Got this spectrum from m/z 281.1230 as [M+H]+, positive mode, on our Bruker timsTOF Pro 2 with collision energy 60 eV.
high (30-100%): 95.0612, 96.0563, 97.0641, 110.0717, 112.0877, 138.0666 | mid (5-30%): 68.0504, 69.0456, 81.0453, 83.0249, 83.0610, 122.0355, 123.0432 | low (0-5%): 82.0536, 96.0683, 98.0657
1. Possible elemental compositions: C12H19ClF2N2O (+1.2 ppm), C7H17ClN8O2 (-2.1 ppm), C10H15F3N4O2 (+3.6 ppm), C9H17FN4O5 (-9.2 ppm), C13H12N8 (-9.9 ppm); 21 CHNOPSFCl formulas within 10 ppm
2. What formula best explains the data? C10H15F3N4O2
3. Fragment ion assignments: 138.0666 C6H8N3O+; 112.0877 C5H10N3+; 110.0717 C5H8N3+; 83.0610 C4H7N2+; 82.0536 C4H6N2+; 69.0456 C3H5N2+
4. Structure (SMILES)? Cc1cc(NC(=O)NCCC(O)C(F)(F)F)n(C)n1
